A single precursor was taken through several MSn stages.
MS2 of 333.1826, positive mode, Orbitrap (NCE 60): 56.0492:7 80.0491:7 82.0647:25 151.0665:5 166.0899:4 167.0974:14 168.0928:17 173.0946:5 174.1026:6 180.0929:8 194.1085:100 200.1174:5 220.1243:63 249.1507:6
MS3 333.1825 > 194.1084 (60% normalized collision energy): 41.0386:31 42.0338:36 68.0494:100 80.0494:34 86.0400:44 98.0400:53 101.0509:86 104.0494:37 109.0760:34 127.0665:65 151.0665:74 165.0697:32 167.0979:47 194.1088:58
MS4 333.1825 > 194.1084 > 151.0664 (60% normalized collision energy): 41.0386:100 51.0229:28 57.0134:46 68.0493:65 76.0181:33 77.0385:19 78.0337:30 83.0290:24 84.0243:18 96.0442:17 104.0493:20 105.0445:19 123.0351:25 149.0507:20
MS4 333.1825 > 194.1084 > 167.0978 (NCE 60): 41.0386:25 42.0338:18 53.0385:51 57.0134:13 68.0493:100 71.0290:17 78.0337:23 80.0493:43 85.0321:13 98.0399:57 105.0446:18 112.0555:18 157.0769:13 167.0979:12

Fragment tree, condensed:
C16H22FN6O+ -(C6H9N3O)-> C10H13FN3+ -(C2H5N)-> C8H8FN2+
C16H22FN6O+ -(C6H9N3O)-> C10H13FN3+ -(CHN)-> C9H12FN2+
1. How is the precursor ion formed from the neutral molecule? [M+H]+
2. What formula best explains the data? C16H21FN6O
3. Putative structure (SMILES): Cc1nnc(CN2CCN(c3nc(C4CC4)nc(C)c3F)CC2)o1
